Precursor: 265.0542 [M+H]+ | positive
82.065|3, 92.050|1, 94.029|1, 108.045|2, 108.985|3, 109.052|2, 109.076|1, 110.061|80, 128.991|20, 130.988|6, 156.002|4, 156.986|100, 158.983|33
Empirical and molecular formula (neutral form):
C13H10ClFN2O
Structure, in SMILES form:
Cc1cnccc1NC(=O)c1ccc(Cl)cc1F
Annotated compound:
4-chloro-2-fluoro-N-(3-methylpyridin-4-yl)benzamide
Which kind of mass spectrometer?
Bruker timsTOF Pro 2
Which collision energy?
40 eV
Collision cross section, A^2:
156.5
